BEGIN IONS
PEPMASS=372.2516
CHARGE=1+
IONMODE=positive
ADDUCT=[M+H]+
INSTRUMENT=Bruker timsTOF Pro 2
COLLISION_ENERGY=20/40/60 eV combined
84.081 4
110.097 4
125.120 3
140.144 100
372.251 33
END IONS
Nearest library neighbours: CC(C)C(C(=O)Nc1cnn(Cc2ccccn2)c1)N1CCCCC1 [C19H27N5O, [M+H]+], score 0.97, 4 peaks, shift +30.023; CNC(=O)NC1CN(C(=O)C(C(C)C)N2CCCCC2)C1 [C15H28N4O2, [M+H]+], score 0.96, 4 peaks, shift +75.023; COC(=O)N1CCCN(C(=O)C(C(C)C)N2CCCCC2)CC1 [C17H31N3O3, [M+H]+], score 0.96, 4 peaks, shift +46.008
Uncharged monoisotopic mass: 371.2434
Formula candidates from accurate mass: C17H34N5O2P (-1.9 ppm), C19H29N7O (+2.6 ppm), C15H34FN3O6 (+3.1 ppm), C21H38ClNS (+8.0 ppm), C13H34ClN7O3 (+8.5 ppm); 26 CHNOPSFCl formulas within 10 ppm
Chemical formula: C19H29N7O
Structure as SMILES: CC(C)C(C(=O)N1CCN(c2cncc3ncnn23)CC1)N1CCCCC1
